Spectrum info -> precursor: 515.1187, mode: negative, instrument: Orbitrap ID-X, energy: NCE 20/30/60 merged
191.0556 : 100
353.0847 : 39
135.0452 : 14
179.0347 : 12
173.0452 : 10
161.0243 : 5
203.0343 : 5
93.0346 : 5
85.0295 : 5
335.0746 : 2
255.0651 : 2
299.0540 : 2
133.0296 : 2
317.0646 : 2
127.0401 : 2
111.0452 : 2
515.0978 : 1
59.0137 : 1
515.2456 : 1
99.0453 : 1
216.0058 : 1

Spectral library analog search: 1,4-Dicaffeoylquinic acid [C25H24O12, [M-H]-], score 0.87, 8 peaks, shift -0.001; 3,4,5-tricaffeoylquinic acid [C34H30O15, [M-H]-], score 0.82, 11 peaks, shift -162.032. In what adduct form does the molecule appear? [M-H]-. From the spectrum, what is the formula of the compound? C25H24O12. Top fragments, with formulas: 191.0556 C7H11O6-; 179.0347 C9H7O4-; 173.0452 C7H9O5-; 161.0243 C9H5O3-; 135.0452 C8H7O2-. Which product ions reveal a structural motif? 191.0556 = quinate, 179.0347 = caffeate. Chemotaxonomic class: Alcohols and polyols. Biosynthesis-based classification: Shikimates and Phenylpropanoids; Phenylpropanoids (C6-C3); Cinnamic acids and derivatives. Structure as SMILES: O=C(C=Cc1ccc(O)c(O)c1)OC1CC(OC(=O)C=Cc2ccc(O)c(O)c2)(C(=O)O)CC(O)C1O. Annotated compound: Cynarin. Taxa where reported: Echinacea angustifolia, Cynara cardunculus, Echinacea purpurea, Xanthium strumarium and 6 more.
